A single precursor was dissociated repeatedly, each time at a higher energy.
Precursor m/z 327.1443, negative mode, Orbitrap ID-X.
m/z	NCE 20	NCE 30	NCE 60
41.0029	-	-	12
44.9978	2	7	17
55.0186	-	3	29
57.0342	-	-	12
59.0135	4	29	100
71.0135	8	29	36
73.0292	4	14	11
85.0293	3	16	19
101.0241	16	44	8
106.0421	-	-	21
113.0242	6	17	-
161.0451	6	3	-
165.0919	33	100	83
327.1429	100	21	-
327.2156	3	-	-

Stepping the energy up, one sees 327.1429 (C16H23O7-) lose its lead to 59.0135 (C2H3O2-).
ADDUCT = [M-H]-
FRAGMENTS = 165.0919 C10H13O2-; 113.0242 C5H5O3-; 106.0421 C7H6O-; 101.0241 C4H5O3-; 85.0293 C4H5O2-; 73.0292 C3H5O2-; 71.0135 C3H3O2-; 59.0135 C2H3O2-
FORMULA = C16H24O7
CLASS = Organic oxygen compounds > Organooxygen compounds > Carbohydrates and carbohydrate conjugates
SMILES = CC(O)CCc1ccc(OC2OC(CO)C(O)C(O)C2O)cc1
